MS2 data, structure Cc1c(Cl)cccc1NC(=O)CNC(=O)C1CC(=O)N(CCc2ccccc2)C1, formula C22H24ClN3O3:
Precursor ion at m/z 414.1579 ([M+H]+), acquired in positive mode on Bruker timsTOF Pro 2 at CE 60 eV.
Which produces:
77.039 6
79.054 7
103.054 6
105.070 100
117.070 3
130.065 2
134.097 5
142.042 3
188.107 5
CCS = 194.9
